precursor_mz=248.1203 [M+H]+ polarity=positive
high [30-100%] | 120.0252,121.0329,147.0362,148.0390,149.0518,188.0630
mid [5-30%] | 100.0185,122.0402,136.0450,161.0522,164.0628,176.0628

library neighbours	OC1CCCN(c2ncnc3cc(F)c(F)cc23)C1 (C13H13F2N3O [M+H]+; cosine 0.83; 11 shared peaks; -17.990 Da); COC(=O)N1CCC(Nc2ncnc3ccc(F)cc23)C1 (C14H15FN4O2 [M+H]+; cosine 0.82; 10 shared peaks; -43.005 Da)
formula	C13H14FN3O
precursor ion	C13H15FN3O+
groups	alcohol; benzene ring; pyrrolidine; pyrimidine; aryl fluoride
smiles	OCC1CCCN1c1ncnc2ccc(F)cc12
name	[1-(6-fluoroquinazolin-4-yl)pyrrolidin-2-yl]methanol
instrument	Bruker timsTOF Pro 2
collision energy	60 eV
ccs	152.2
